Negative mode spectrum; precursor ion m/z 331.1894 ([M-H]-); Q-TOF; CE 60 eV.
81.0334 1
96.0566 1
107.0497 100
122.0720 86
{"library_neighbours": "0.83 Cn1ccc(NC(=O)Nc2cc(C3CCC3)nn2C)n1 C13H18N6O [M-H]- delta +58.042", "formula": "C16H24N6O2", "fragments": "122.0720 C6H8N3-", "groups": "amide, pyrazole", "smiles": "CCc1nc(C(C)NC(=O)c2cn(C)nc2C2CCOCC2)n[nH]1"}
